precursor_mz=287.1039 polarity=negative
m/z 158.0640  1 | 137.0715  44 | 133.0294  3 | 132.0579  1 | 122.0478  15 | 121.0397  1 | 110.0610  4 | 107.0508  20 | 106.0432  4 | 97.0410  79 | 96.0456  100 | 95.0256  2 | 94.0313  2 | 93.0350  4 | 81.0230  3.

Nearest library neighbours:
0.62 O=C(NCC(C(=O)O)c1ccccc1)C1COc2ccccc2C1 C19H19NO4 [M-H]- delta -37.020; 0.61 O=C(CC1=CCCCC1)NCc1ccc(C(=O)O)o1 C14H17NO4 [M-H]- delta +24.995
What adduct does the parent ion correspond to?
[M-H]-
Formula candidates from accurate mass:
C15H16N2O4 (+0.6 ppm), C11H20F3O3P (+3.3 ppm), C14H19F2O2P (+7.3 ppm); 38 CHNOPSFCl formulas within 10 ppm
Assigned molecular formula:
C15H16N2O4
Which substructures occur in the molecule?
carboxylic acid, tertiary amine, benzene ring
What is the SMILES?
CC1CN(Cc2nc(C(=O)O)co2)Cc2ccccc2O1
Which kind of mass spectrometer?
Bruker timsTOF Pro 2
CE:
40 eV
CCS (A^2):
176.1
